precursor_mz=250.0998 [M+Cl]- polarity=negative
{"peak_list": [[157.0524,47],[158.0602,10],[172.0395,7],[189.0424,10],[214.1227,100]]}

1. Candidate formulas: C14H17NO (-2.9 ppm), C9H17F4N (+3.2 ppm), C7H14FN7 (+4.3 ppm)
2. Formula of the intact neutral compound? C14H17NO
3. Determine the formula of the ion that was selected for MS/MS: C14H17ClNO-
4. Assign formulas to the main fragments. 214.1227 C14H16NO-, 158.0602 C10H8NO-, 157.0524 C10H7NO-
5. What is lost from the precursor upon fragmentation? ClH (hydrogen chloride) to 214.1227
6. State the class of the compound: Organoheterocyclic compounds > Quinolines and derivatives
7. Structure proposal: CCCCCc1cc(=O)c2ccccc2[nH]1
8. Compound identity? 2-Pentyl-1H-quinolin-4-one
9. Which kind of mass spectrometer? Orbitrap ID-X
10. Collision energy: NCE 60%
